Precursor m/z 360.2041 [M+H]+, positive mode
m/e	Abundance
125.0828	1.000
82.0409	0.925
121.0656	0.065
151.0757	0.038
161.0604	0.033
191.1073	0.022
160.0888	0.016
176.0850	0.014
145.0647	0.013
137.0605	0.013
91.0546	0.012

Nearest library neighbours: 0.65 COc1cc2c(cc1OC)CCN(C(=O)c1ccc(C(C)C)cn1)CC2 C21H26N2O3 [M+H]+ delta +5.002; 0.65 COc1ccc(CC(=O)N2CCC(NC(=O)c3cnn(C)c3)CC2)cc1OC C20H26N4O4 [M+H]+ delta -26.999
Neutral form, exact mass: 359.1957
Molecular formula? C18H25N5O3
Assign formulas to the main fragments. 125.0828 C5H9N4+, 121.0656 C8H9O+, 82.0409 C3H4N3+
Substance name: 1-[2-(2,4-dimethoxyphenyl)pyrrolidin-1-yl]-2-{methyl[(4H-1,2,4-triazol-3-yl)methyl]amino}ethan-1-one
Can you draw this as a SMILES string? COc1ccc(C2CCCN2C(=O)CN(C)Cc2nnc[nH]2)c(OC)c1
Which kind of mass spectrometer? Bruker timsTOF Pro 2
Energy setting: 60 eV
Collision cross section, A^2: 184.9
